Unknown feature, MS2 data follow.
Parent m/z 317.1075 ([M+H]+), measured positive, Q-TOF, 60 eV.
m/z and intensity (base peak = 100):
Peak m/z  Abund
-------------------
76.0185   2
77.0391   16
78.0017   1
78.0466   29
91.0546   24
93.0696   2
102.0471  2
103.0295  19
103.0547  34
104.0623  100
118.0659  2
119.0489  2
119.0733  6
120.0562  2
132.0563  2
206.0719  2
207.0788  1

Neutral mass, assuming [M+H]+: 317.1075 - 1.0073 = 316.1002 Da.
Formula: C15H16N4O2S, +2.6 ppm, RDBE 10 (one of 60 candidates at 10 ppm).
So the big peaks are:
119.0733 C8H9N+, loss of C7H8N3O2S
104.0623 C8H8+, loss of C7H9N4O2S
103.0547 C8H7+, loss of C7H10N4O2S
103.0295 C6H3N2+, loss of C9H14N2O2S
91.0546 C7H7+, loss of C8H10N4O2S; benzyl/tropylium
78.0466 C6H6+, loss of C9H11N4O2S
77.0391 C6H5+, loss of C9H12N4O2S; phenyl
Candidate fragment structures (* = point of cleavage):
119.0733 *Cc1ccc(CN*)cc1
104.0623 *Cc1ccc(C*)cc1
103.0547 *Cc1ccc(C*)cc1
103.0295 *c1ccc(C#N)cn1
The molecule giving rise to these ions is C(c1ccc(CNc2ccc(C#N)cn2)cc1)S(=O)(=O)NC (C15H16N4O2S).
